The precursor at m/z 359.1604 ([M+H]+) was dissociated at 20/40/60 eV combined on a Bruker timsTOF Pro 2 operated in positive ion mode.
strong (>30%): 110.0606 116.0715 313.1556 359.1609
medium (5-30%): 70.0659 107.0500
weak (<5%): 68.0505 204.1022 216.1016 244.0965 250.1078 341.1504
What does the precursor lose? CH2O2 (formic acid (or H2O + CO)) to 313.1556
Formula: C19H22N2O5
Compound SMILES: Cc1noc(C)c1COc1ccc(CC(=O)N2CCCC2C(=O)O)cc1
